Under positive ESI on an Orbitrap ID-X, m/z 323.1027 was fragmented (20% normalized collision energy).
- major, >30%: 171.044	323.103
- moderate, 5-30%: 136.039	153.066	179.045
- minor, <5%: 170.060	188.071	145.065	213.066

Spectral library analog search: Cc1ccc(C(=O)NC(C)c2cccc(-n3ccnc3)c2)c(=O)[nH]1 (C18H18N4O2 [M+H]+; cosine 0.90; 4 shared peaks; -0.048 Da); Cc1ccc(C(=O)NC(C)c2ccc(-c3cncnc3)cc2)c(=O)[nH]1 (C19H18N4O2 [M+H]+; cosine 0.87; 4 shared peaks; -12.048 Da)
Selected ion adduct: [M+H]+
Neutral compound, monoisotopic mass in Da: 322.0954
Which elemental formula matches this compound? C18H14N2O4
The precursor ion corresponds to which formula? C18H15N2O4+
What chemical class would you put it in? Naphthalenes / Naphthalenecarboxylic acids and derivatives
Which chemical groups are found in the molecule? amide; phenol; benzene ring
Canonical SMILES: O=C(NN=Cc1ccc(O)c(O)c1)c1cc2ccccc2cc1O
Structure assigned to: Dynasore
